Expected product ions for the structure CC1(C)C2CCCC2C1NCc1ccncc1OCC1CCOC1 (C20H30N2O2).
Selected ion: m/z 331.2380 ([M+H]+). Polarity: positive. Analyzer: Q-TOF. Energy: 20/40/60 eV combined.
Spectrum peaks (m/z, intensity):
Strong: m/z 81.0707 [C6H9+]	123.1173 [C9H15+]	209.1289 [C11H17N2O2+]	331.2381 [C20H31N2O2+]
Medium: m/z 67.0551 [C5H7+]	79.0550 [C6H7+]	108.0449 [C6H6NO+]
Weak: m/z 69.0710 [C5H9+]	95.0860 [C7H11+]	192.1021 [C11H14NO2+]
CCS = 178.8
